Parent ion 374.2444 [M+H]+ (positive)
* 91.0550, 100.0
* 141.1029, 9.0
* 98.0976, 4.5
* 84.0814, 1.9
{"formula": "C21H31N3O3", "name": "N-[(1-acetylpiperidin-4-yl)methyl]-4-(benzyloxy)piperidine-1-carboxamide", "smiles": "C(C)(=O)N1CCC(CNC(=O)N2CCC(OCc3ccccc3)CC2)CC1", "instrument": "Bruker timsTOF Pro 2", "collision_energy": "60 eV", "ccs": "192.4"}
